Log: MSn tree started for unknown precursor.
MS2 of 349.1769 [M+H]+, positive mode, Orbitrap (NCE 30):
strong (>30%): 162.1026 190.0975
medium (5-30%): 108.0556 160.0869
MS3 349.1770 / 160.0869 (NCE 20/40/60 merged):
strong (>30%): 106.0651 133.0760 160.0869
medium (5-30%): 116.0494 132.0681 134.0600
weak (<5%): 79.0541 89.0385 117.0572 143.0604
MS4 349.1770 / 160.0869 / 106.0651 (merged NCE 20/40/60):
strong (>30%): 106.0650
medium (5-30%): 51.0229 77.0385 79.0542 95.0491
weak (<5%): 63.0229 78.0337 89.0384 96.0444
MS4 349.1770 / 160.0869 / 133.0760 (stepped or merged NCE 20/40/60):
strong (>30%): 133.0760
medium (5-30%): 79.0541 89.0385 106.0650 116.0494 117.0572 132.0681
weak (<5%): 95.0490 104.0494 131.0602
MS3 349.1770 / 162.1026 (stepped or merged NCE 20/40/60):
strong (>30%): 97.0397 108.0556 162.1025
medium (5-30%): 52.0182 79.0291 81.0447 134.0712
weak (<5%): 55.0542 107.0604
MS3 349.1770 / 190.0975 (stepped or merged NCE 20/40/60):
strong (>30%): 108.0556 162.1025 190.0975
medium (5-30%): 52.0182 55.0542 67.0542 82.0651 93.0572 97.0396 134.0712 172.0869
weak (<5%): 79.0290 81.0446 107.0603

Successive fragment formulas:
C19H21N6O+, minus C10H11N3O gives C9H10N3+, minus C2H2N2 gives C7H8N+
C19H21N6O+, minus C10H11N3O gives C9H10N3+, minus CHN gives C8H9N2+
C19H21N6O+, minus C10H9N3O gives C9H12N3+
C19H21N6O+, minus C9H9N3 gives C10H12N3O+
Give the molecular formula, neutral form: C19H20N6O. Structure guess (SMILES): O=C(Nc1ccc(-c2cnc[nH]2)cc1)C1CCN(c2cnccn2)CC1.
